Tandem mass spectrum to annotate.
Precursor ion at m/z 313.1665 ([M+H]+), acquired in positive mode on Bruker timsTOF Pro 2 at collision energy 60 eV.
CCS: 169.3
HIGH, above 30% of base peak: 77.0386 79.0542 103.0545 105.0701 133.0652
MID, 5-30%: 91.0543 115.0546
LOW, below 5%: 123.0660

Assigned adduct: [M+H]+. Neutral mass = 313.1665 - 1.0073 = 312.1592 Da.
A 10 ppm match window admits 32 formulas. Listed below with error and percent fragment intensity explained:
C10H20N10S -0.3 ppm, 100%
C17H20N4O2 +1.9 ppm, 100%
C12H21ClN8 +4.7 ppm, 100%
C12H18F2N8 -9.7 ppm, 100%
C15H19F3N4 +9.7 ppm, 100%
C17H20N4O2 or C10H20N10S? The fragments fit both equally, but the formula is C17H20N4O2 (+1.9 ppm, RDBE 10).
Observed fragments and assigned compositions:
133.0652 C9H9O+, loss of C8H12N4O
115.0546 C9H7+, loss of C8H14N4O2
105.0701 C8H9+, loss of C9H12N4O2
103.0545 C8H7+, loss of C9H14N4O2
91.0543 C7H7+, loss of C10H14N4O2; benzyl/tropylium
79.0542 C6H7+, loss of C11H14N4O2
77.0386 C6H5+, loss of C11H16N4O2; phenyl
Hence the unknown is O=C(C1OCCc2ccccc21)N1CCCCC1c1nc[nH]n1, corresponding to C17H20N4O2.
